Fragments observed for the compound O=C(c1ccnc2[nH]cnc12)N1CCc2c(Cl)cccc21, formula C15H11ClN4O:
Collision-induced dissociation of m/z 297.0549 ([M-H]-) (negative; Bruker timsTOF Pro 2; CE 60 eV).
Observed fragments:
strong (>30%): 118.0409 117.0326 116.0247
medium (5-30%): 91.0293 89.0137
